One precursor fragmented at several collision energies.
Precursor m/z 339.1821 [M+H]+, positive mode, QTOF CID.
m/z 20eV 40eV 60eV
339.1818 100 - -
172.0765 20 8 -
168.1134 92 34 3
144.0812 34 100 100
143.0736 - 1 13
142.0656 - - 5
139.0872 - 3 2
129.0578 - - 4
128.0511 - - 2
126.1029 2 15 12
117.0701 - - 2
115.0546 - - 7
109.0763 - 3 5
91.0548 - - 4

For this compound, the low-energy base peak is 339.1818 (C19H23N4O2+) and the high-energy base peak is 144.0812 (C10H10N+).
1. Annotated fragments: 172.0765 C11H10NO+, 168.1134 C8H14N3O+, 144.0812 C10H10N+, 143.0736 C10H9N+, 126.1029 C6H12N3+
2. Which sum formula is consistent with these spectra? C19H22N4O2
3. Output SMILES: Cc1nc(C2CCCN(C(=O)Cc3c[nH]c4cccc(C)c34)C2)no1
